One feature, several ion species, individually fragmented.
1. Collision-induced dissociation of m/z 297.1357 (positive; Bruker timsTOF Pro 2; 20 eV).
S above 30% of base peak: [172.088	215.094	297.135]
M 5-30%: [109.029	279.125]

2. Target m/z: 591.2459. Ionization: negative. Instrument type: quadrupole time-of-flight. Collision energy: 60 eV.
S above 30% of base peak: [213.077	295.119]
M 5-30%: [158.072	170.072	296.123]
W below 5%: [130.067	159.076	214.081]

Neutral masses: 296.1284 from 297.1357 as [M+H]+, 296.1266 from 591.2459 as [2M-H]-.
FORMULA	C16H16N4O2
FRAGMENTS	from the [M+H]+ precursor, 279.125 C16H15N4O+, 215.094 C11H11N4O+, 172.088 C10H10N3+, 109.029 C6H5O2+
SMILES	Cc1ccoc1C(=O)NCCc1nc(-c2ccccc2)n[nH]1
